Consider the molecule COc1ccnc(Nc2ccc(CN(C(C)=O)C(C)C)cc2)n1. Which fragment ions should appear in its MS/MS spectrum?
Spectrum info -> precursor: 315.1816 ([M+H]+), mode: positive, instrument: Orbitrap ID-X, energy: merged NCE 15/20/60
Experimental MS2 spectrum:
mz,intensity,formula
72.0806,66,C4H10N+
106.0651,25,C7H8N+
109.0397,242,C5H5N2O+
114.0912,35,C6H12NO+
145.0762,287,C9H9N2+
158.0601,66,
182.0716,38,C11H8N3+
214.0977,999,C12H12N3O+
315.1818,74,C17H23N4O2+
